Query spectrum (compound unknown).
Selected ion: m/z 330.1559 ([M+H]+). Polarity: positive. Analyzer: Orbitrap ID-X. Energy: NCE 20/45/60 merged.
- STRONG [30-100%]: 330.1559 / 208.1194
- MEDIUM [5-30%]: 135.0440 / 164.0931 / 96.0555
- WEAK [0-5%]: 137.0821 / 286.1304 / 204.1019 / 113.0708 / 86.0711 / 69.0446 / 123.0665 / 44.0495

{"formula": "C16H19N5O3", "smiles": "Nc1nc(N2CCOCC2)nc(N)c1Cc1ccc2c(c1)OCO2"}
